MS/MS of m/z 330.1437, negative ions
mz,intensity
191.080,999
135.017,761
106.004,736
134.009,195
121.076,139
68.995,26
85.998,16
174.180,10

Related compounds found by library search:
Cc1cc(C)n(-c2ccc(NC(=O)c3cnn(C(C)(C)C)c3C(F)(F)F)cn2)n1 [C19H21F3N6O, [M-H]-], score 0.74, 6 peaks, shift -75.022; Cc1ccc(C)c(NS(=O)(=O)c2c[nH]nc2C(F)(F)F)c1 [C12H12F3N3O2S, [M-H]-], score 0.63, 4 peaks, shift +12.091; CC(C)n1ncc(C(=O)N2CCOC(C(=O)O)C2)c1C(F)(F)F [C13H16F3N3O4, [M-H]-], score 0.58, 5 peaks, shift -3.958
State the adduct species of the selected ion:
[M-H]-
Which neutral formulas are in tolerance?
C15H20F3N3O2 (+0.6 ppm), C8H20F3N9S (-1.4 ppm), C10H21N9O2S (-8.8 ppm); 43 CHNOPSFCl formulas within 10 ppm
What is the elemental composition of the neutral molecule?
C15H20F3N3O2
Label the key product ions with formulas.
191.080 C8H10F3N2-; 135.017 C4H2F3N2-; 134.009 C4HF3N2-; 121.076 C7H9N2-
2D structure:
CC(C)(C)n1ncc(C(=O)NC2C=CC(CO)C2)c1C(F)(F)F
Instrument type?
Bruker timsTOF Pro 2
CE:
40 eV
CCS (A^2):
177.1
